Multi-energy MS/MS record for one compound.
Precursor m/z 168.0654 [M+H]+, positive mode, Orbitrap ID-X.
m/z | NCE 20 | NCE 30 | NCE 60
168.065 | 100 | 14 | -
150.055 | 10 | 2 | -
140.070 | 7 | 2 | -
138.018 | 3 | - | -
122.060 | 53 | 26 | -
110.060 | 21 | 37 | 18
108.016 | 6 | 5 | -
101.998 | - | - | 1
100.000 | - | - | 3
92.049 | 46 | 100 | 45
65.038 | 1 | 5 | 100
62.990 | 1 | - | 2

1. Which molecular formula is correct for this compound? C8H9NO3
2. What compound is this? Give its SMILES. COc1cc(C)cnc1C(=O)O
